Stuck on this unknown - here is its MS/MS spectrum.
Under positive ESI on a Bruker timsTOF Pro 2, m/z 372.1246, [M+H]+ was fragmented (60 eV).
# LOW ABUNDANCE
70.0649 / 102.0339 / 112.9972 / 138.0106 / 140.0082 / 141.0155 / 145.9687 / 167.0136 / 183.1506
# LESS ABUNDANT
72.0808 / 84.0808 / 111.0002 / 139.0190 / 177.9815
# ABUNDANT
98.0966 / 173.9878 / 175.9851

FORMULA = C17H23Cl2N3O2
SMILES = CCN(CC(=O)Nc1cc(Cl)ccc1Cl)CC(=O)N1CCCCC1
